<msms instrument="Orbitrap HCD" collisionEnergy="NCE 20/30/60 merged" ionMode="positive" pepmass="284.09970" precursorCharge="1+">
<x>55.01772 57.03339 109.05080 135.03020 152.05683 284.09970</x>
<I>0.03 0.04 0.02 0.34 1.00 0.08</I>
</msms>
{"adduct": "[M+H]+", "formula": "C10H13N5O5", "fragments": "152.05683 C5H6N5O+, 135.03020 C5H3N4O+, 57.03339 C3H5O+", "class": "Purine nucleosides", "smiles": "Nc1[nH]c(=O)nc2c1ncn2C1OC(CO)C(O)C1O", "name": "isoguanosine", "main_genus": "Croton"}
